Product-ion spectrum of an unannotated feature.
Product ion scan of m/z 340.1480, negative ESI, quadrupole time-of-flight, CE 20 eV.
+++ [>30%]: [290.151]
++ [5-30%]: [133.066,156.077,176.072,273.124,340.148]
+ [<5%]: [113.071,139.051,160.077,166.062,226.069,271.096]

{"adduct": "[M-H]-", "precursor_ion": "C16H20F2N3O3-", "fragments": "290.151 C15H20N3O3-, 273.124 C15H17N2O3-, 176.072 C10H10NO2-, 156.077 C6H10N3O2-, 133.066 C9H9O-", "formula": "C16H21F2N3O3", "rdbe": "7", "groups": "lactam; urea; benzene ring; piperazine", "smiles": "CCC(NC(=O)N1CCN(C)C(=O)C1)c1ccccc1OC(F)F"}
